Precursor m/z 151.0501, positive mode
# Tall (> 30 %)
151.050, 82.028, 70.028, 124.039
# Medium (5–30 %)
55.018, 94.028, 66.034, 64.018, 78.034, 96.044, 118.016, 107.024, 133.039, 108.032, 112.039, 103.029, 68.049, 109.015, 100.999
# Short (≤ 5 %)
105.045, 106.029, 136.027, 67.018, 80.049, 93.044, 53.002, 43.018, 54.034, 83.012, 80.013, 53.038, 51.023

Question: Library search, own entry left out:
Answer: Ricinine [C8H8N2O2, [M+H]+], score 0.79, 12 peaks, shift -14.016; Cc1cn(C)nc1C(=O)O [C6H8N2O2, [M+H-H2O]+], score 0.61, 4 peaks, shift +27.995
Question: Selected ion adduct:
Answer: [M+H]+
Question: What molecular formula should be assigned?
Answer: C7H6N2O2
Question: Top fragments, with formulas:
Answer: 124.039 C6H6NO2+; 94.028 C5H4NO+; 82.028 C4H4NO+; 66.034 C4H4N+; 64.018 C4H2N+
Question: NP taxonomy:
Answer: Alkaloids; Nicotinic acid alkaloids
Question: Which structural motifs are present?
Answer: methoxy; nitrile; pyridine
Question: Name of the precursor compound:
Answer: 3-Pyridinecarbonitrile, 1,2-dihydro-4-methoxy-2-oxo-
Question: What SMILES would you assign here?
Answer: COc1cc[nH]c(=O)c1C#N
Question: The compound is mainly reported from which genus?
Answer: Ricinus
Question: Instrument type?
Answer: Orbitrap ID-X
Question: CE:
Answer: NCE 45
